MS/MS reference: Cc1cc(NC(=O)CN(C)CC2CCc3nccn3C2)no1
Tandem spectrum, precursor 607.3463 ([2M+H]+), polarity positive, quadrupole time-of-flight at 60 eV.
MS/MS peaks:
304.1781 100 C15H22N5O2+
111.0549 22 C5H7N2O+
182.0976 14
133.0753 14 C8H9N2+
136.1006 11 C8H12N2+
